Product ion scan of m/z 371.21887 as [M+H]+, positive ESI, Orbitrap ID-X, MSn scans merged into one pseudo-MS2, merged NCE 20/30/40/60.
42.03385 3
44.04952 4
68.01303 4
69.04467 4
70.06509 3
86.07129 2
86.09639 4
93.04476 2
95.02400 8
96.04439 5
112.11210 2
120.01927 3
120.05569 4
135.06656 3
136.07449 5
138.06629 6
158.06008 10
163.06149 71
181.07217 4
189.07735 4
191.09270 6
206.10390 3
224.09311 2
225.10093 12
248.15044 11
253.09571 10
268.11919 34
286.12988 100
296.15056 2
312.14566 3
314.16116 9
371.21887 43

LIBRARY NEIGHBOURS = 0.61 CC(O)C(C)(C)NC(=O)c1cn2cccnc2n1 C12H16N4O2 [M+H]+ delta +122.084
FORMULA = C19H26N6O2
SMILES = COc1ccc(NC(=O)c2cnc(N3CCN(C(C)C)CC3)nc2N)cc1
